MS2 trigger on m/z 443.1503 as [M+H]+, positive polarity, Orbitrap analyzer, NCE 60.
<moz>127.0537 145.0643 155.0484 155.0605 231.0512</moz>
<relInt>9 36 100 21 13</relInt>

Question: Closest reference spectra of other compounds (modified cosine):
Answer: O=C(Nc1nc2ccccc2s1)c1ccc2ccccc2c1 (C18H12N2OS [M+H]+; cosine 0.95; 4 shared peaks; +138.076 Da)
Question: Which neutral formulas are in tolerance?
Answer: C28H18N4O2 (+0.1 ppm), C20H20ClFN8O (-0.5 ppm), C17H29ClF2N4OS2 (-2.1 ppm), C13H16F6N10O (+4.0 ppm); 133 CHNOPSFCl formulas within 5 ppm
Question: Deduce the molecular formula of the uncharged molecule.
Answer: C28H18N4O2
Question: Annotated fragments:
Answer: 127.0537 C10H7+
Question: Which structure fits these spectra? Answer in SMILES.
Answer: O=C(c1ccc2ccccc2c1)c1nn(-c2ccccc2)c2nc(=O)cc(-c3ccccc3)n12
Question: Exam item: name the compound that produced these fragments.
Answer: 3-(2-naphthoyl)-1,5-diphenyl[1,2,4]triazolo[4,3-a]pyrimidin-7(1H)-one
